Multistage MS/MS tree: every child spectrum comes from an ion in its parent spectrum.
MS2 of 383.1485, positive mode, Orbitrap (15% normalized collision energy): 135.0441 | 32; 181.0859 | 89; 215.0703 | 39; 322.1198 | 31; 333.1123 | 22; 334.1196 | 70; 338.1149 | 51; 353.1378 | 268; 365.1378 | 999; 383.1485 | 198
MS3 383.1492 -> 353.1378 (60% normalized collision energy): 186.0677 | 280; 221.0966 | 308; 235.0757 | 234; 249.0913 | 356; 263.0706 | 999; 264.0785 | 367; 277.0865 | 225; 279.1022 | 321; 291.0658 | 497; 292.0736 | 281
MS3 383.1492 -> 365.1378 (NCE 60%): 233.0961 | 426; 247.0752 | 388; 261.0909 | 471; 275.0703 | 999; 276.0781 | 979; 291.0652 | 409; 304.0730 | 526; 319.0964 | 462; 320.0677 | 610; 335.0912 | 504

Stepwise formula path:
C22H23O6+ -(CH2O)-> C21H21O5+
C22H23O6+ -(H2O)-> C22H21O5+
Q: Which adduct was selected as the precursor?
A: [M+H-2H2O]+
Q: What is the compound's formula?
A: C22H26O8
Q: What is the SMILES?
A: COc1cc(C2c3cc4c(cc3C(O)C(CO)C2CO)OCO4)cc(OC)c1OC
Q: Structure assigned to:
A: Picropodophyllol
